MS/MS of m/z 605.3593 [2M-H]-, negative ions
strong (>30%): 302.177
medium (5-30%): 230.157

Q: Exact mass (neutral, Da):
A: 303.1834
Q: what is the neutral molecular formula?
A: C18H25NO3
Q: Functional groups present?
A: carboxylic acid; amide; benzene ring
Q: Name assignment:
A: 3-[(5,5,8,8-tetramethyl-5,6,7,8-tetrahydronaphthalen-2-yl)formamido]propanoic acid
Q: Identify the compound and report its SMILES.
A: CC1(C)CCC(C)(C)c2cc(C(=O)NCCC(=O)O)ccc21
Q: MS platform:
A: Bruker timsTOF Pro 2
Q: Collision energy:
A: 40 eV
Q: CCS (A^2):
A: 248.5
